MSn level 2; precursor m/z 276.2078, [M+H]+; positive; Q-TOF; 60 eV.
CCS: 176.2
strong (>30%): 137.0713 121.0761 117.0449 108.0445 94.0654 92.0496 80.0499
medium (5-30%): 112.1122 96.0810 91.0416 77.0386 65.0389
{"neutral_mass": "275.1998", "precursor_ion": "C16H26N3O+", "formula": "C16H25N3O", "rdbe": "6", "groups": "amide, tertiary amine, pyridine", "smiles": "CC1(C(C)N(C)C(=O)c2ccc(CN(C)C)nc2)CC1"}
